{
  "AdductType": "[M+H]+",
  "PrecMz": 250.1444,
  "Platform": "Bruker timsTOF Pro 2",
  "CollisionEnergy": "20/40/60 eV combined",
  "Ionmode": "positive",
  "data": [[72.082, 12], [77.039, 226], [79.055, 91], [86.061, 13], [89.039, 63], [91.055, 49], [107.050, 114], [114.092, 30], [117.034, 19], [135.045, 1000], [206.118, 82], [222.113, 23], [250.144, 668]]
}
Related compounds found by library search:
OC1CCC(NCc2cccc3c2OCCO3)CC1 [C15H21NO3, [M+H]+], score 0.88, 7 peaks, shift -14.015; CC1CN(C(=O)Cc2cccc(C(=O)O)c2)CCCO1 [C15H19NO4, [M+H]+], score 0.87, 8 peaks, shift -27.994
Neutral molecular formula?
C14H19NO3
Annotation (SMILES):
CC1CN(Cc2cccc(C(=O)O)c2)CCCO1
